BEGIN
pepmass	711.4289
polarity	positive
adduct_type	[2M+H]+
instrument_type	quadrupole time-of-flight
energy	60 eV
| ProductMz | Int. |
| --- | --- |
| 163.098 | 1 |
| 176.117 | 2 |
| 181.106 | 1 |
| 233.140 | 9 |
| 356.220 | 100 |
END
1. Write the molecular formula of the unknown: C18H25N7O
2. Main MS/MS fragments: 356.220 C18H26N7O+; 233.140 C12H17N4O+
3. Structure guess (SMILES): CCc1nccc(NC2CCN(c3nc(C(=O)NC)nc(C)c3C)C2)n1
